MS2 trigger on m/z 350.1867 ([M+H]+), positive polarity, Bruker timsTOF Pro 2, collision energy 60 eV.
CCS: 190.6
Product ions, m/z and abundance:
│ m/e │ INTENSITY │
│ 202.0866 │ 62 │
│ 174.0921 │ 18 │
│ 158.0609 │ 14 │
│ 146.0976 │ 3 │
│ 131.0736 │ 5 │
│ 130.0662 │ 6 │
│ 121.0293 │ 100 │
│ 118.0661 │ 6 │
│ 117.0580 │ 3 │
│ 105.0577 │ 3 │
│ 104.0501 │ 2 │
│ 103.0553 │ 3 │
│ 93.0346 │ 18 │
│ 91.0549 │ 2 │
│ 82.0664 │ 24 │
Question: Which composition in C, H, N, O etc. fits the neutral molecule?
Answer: C21H23N3O2
Question: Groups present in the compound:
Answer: amide, lactam, benzene ring, pyridine
Question: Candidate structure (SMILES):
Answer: O=C1CCCCN1c1ccc(C(=O)N(Cc2ccccn2)C2CC2)cc1
